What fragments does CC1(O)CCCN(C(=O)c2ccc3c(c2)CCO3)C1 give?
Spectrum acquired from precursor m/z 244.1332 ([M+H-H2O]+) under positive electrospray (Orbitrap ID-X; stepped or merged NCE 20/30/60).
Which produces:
abundant (>30%) at m/z 147.044.
less abundant (5-30%) at m/z 91.054; 137.059; 244.133.
low abundance (<5%) at m/z 65.038.
